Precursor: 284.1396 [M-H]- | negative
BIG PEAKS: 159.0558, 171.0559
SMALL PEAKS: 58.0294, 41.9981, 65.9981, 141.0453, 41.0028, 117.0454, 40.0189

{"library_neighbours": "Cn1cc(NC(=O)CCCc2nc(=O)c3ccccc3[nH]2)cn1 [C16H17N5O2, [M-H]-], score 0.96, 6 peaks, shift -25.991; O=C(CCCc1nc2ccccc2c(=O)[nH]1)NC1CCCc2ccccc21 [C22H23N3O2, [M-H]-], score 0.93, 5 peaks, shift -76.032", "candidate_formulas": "C11H20ClN7 (0.0 ppm), C8H23N5O4S (-0.7 ppm), C11H19F4N3O (+1.6 ppm), C16H19N3O2 (-3.0 ppm); 10 CHNOPSFCl formulas within 5 ppm", "formula": "C16H19N3O2", "groups": "amide, benzene ring, pyrimidine", "smiles": "CC1CC1NC(=O)CCCc1nc2ccccc2c(=O)[nH]1", "instrument": "Orbitrap ID-X", "collision_energy": "NCE 60%"}
